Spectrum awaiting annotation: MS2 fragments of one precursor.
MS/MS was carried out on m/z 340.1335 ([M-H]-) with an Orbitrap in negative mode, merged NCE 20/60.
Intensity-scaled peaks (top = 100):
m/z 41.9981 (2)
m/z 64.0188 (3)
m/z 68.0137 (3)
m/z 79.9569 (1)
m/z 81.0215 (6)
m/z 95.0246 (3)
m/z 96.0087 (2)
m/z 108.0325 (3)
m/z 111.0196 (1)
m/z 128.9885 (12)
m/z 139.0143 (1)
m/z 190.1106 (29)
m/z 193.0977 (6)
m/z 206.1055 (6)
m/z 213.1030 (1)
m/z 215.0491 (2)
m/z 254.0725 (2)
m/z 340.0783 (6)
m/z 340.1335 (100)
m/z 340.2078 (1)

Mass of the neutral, [M-H]- basis: 340.1335 + 1.0073 = 341.1408 Da
For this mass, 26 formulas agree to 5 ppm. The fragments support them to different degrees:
C15H23N3O4S -0.4 ppm, 100%
C13H17F2N7O2 -1.2 ppm, 83%
C10H24ClN7O2S +2.1 ppm, 89%
C9H24N7O3PS +2.6 ppm, 100%
C14H21FN5O2P -2.7 ppm, 81%
Candidate C15H23N3O4S preferred (-0.4 ppm, RDBE 6); candidates such as C9H24N7O3PS achieve the same coverage only with more heteroatom kinds.
Given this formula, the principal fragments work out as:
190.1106 C11H14N2O-, loss of C4H8NO3S
128.9885 C4H3NO2S-, loss of C11H19N2O2
81.0215 C4H3NO-, loss of C11H19N2O3S
68.0137 C3H2NO-, loss of C12H20N2O3S
Substructures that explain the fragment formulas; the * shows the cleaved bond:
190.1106 *c1c[nH]c(C(=O)NC2CCCCC2)c1
128.9885 *c1cc(S(*)(=O)=O)c[nH]1
All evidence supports C15H23N3O4S with the connectivity O=C(NC1CCCCC1)c1cc(S(=O)(=O)N2CCOCC2)c[nH]1.
